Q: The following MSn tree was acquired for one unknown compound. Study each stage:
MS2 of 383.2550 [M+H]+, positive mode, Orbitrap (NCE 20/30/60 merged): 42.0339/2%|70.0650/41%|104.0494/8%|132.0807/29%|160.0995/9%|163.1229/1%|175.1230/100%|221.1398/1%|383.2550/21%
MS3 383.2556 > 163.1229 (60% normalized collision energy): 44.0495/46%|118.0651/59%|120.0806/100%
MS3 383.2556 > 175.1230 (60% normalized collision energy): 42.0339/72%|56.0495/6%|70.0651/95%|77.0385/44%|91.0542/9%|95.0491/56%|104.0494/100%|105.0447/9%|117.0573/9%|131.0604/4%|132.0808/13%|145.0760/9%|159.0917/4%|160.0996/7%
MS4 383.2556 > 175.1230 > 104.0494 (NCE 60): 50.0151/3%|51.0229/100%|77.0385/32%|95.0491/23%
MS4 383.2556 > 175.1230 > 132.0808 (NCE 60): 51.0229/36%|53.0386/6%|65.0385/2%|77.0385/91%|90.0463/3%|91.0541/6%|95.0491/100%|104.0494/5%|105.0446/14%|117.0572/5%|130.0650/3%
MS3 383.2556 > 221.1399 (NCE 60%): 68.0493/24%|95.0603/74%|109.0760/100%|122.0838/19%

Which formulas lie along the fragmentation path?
C21H31N6O+ -(C11H16N4O)-> C10H15N2+
C21H31N6O+ -(C10H16N4O)-> C11H15N2+ -(C4H9N)-> C7H6N+
C21H31N6O+ -(C10H16N4O)-> C11H15N2+ -(C2H5N)-> C9H10N+
C21H31N6O+ -(C10H14N2)-> C11H17N4O+
{"formula": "C21H30N6O", "smiles": "Cn1nccc1C1CN(C(=O)CCN2CCN(c3ccccc3)CC2)CC1N"}
